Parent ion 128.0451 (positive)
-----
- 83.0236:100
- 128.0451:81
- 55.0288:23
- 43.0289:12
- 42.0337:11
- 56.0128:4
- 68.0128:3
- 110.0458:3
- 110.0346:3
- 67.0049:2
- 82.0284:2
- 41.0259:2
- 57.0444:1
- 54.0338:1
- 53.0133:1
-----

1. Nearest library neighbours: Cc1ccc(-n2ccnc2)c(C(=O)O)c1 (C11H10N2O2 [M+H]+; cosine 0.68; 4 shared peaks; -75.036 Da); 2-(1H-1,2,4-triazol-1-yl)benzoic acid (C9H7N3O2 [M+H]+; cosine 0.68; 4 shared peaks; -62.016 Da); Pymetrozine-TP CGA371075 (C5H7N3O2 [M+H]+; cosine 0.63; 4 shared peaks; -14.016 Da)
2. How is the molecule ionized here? [M+H]+
3. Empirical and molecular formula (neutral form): C4H5N3O2
4. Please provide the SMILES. Cn1cnc(C(=O)O)n1
5. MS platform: Orbitrap ID-X
6. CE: 60% (normalized)
